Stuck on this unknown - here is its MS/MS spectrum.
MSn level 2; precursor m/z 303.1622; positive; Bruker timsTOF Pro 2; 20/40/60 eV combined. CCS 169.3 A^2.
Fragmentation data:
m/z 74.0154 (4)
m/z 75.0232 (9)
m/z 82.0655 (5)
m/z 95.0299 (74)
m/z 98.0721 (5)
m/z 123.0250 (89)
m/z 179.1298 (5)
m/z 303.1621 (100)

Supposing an [M+H]+ ion, M works out to 303.1622 - 1.0073 = 302.1549 Da.
Mass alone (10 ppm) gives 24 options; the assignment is C16H19FN4O, error +2.1 ppm, RDBE 9.
Interpreting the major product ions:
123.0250 C7H4FO+, loss of C9H16N4
98.0721 C4H8N3+, loss of C12H12FNO
95.0299 C6H4F+, loss of C10H16N4O
82.0655 C5H8N+, loss of C11H12FN3O
75.0232 C6H3+, loss of C10H17FN4O
Substructure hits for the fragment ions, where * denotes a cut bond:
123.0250 *C(=O)c1cccc(F)c1
98.0721 *c1nncn1CC
95.0299 *c1cccc(F)c1
82.0655 *C1CCN(*)CC1
Best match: 4-(4-ethyl-4H-1,2,4-triazol-3-yl)-1-(3-fluorobenzoyl)piperidine (C16H19FN4O), SMILES CCn1cnnc1C1CCN(C(=O)c2cccc(F)c2)CC1
